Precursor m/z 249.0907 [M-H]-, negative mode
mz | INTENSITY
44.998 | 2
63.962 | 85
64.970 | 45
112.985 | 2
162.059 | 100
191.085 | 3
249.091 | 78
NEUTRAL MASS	250.0987
CANDIDATE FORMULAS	C12H14F4O (-0.4 ppm), C10H11FN6O (+0.6 ppm), C9H18N2O4S (-3.0 ppm), C10H19O5P (+3.9 ppm), C9H15F5O2 (-5.0 ppm); 10 CHNOPSFCl formulas within 5 ppm
FORMULA	C9H18N2O4S
FRAGMENTS	191.085 C7H15N2O2S-; 162.059 C6H12NO2S-; 64.970 HO2S-; 63.962 O2S-
RDBE	2
SMILES	CC1CCCCN1S(=O)(=O)N(C)CC(=O)O
INSTRUMENT	Orbitrap ID-X
COLLISION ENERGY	stepped or merged NCE 20/30/60
